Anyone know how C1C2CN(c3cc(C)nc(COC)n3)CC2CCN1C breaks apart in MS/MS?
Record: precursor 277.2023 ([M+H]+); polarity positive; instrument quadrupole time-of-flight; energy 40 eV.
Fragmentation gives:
94.0659, 36 [C6H8N+]
96.0816, 20 [C6H10N+]
107.0611, 34 [C6H7N2+]
108.0816, 46 [C7H10N+]
110.0971, 36 [C7H12N+]
122.0973, 41 [C8H12N+]
136.0875, 17 [C7H10N3+]
139.0876, 90 [C7H11N2O+]
147.0924, 13
174.1032, 13 [C10H12N3+]
200.1187, 16 [C12H14N3+]
277.2025, 100 [C15H25N4O+]
